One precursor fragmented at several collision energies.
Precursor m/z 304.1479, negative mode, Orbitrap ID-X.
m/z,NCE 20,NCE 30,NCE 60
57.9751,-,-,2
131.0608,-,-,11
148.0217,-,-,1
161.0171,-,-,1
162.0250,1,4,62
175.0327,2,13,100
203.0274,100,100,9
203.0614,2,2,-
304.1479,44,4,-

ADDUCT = [M-H]-
FRAGMENTS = 175.0327 C9H7N2S-, 162.0250 C8H6N2S-, 131.0608 C8H7N2-
FORMULA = C16H23N3OS
SMILES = Cc1ccc2nc(SCC(=O)N(C(C)C)C(C)C)[nH]c2c1
